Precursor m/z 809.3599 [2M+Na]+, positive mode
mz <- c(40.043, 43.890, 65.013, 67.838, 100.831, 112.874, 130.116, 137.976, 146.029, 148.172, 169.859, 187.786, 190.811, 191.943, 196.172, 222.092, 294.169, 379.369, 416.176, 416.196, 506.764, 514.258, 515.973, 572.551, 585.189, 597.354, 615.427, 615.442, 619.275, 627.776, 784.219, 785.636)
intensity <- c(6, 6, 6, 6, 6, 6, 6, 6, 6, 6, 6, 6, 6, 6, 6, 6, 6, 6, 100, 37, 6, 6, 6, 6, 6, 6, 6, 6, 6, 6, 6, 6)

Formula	C18H27N5O3S
Rdbe	8
Groups	sulfone, alcohol, secondary amine, benzene ring
Smiles	O=S(C)(=O)c1ccc(-n2nnnc2CNC(CCO)C2CCCCC2)cc1
Instrument	Bruker timsTOF Pro 2
Collision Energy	stepped 20/40/60 eV
Ccs	290.1
